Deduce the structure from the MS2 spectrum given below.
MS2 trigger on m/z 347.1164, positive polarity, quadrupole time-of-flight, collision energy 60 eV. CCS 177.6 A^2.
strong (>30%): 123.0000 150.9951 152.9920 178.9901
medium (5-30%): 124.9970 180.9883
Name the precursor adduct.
[M+H]+
Based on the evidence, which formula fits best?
C18H19ClN2O3
Structure, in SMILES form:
O=C(c1ccc(Cl)c2occc12)N1CCCC(N2CCCC2=O)C1
Compound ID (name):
1-[1-(7-chloro-1-benzofuran-4-carbonyl)piperidin-3-yl]pyrrolidin-2-one
